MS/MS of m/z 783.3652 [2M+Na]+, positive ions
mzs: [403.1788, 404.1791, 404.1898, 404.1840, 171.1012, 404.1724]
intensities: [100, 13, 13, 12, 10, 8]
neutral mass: 380.1882
formula: C18H28N4O3S
smiles: n1cccc(C(=O)N2CCCC(S(=O)(=O)NC3CCCC3)C2)c1N(C)C
instrument: Bruker timsTOF Pro 2
collision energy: 60 eV
ccs: 274.3
